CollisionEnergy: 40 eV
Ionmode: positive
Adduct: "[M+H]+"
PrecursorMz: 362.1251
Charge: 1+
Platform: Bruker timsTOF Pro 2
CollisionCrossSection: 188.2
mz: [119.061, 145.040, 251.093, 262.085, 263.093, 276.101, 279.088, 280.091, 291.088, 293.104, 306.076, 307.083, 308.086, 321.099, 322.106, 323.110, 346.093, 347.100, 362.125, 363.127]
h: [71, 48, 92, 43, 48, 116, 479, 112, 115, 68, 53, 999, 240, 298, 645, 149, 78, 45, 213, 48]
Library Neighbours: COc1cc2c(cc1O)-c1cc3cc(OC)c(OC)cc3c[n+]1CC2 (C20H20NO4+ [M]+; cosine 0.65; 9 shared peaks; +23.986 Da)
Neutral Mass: 361.1175
Candidate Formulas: C11H17ClFN9O2 (+0.1 ppm), C19H15N5O3 (+0.9 ppm), C14H18F3N5OS (-1.6 ppm), C19H23NO2S2 (+2.2 ppm), C10H22Cl2FN7O2 (-4.9 ppm); 86 CHNOPSFCl formulas within 10 ppm
Formula: C19H15N5O3
Fragments: 322.106 C17H14N4O3+, 321.099 C17H13N4O3+, 307.083 C16H11N4O3+, 291.088 C16H11N4O2+, 279.088 C15H11N4O2+
Rdbe: 15
Groups: methoxy, nitrile, benzene ring, pyrimidine
Smiles: COc1cc2c(cc1OC)n(CC#N)c(=O)n1nc(-c3ccccc3)nc21
Name: 2-{8,9-dimethoxy-5-oxo-2-phenyl-5H,6H-[1,2,4]triazolo[1,5-c]quinazolin-6-yl}acetonitrile
